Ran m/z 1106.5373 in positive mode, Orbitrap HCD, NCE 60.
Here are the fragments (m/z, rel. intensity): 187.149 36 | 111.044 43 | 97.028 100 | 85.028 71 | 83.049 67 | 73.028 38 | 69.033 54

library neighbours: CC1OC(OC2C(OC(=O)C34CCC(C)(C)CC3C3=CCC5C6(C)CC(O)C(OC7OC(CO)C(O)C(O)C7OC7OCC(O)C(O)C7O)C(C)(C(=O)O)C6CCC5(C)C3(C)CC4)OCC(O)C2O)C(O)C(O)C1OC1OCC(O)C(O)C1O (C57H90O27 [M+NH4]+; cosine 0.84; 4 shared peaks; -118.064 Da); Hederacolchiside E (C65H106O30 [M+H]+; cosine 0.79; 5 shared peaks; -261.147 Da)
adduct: [M+NH4]+
formula: C52H80O24
fragments: 97.028 C5H5O2+, 85.028 C4H5O2+, 73.028 C3H5O2+, 69.033 C4H5O+
np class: Terpenoids / Triterpenoids / Oleanane triterpenoids
smiles: CC1OC(OC2C(OC(=O)C34CCC(C)(C)CC3C3=CCC5C6(C)CC(O)C(OC7OC(C(=O)O)C(O)C(O)C7O)C(C)(C(=O)O)C6CCC5(C)C3(C)CC4)OCC(O)C2O)C(O)C(O)C1OC1OCC(O)C(O)C1O
name: 3-GluA-28-Xyl(1-4)Rha(1-2)Ara Medicagenic acid (NMR)
